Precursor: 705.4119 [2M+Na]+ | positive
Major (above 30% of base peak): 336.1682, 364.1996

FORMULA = C20H27N3O2
PRECURSOR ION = C40H54N6NaO4+
FRAGMENTS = 364.1996 C20H27N3NaO2+; 336.1682 C18H23N3NaO2+
SMILES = Cc1cccc(C2(C(=O)N3CCCC(N4CCNC4=O)C3)CCC2)c1
INSTRUMENT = Bruker timsTOF Pro 2
COLLISION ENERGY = 60 eV
CCS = 261.8
